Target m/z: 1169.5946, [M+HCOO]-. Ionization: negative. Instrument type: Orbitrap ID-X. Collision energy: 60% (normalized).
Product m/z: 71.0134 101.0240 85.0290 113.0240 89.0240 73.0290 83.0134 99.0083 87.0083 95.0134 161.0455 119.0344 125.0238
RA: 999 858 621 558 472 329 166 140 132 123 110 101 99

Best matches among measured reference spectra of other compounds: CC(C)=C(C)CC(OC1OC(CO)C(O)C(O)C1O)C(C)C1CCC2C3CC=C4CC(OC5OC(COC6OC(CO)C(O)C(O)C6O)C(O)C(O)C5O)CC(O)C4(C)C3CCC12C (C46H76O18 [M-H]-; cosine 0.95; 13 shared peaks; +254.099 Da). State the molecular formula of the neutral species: C54H92O24. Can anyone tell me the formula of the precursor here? C55H93O26-. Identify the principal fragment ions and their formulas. 101.0240 C4H5O3-, 85.0290 C4H5O2-, 71.0134 C3H3O2-. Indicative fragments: 113.0240 = hexuronic-acid or hexose ring fragment. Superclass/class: Lipids and lipid-like molecules > Steroids and steroid derivatives > Steroidal glycosides. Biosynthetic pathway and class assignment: Terpenoids; Triterpenoids; Cucurbitane triterpenoids. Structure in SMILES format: CC(CCC(OC1OC(CO)C(O)C(O)C1OC1OC(CO)C(O)C(O)C1O)C(C)(C)O)C1CCC2(C)C3CC=C4C(CCC(OC5OC(COC6OC(CO)C(O)C(O)C6O)C(O)C(O)C5O)C4(C)C)C3(C)C(O)CC12C. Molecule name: Mogroside IV.
